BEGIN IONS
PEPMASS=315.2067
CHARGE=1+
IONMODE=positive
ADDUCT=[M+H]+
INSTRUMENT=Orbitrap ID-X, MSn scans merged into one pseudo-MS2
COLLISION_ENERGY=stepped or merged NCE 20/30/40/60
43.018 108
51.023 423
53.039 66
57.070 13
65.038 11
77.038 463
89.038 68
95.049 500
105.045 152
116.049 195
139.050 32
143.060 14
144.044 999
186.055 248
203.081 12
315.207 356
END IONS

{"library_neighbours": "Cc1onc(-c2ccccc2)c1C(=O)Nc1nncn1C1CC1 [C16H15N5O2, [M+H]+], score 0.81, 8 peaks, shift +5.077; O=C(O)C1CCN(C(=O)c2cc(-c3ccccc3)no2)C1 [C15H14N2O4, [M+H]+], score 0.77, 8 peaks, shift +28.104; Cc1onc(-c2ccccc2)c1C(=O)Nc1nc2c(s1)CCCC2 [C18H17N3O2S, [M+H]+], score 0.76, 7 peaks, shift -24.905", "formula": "C19H26N2O2", "fragments": "186.055 C11H8NO2+, 144.044 C9H6NO+, 116.049 C8H6N+, 95.049 C6H7O+, 77.038 C6H5+, 53.039 C4H5+, 51.023 C4H3+, 43.018 C2H3O+", "smiles": "CCCCC(CC)CNC(=O)c1c(-c2ccccc2)noc1C"}
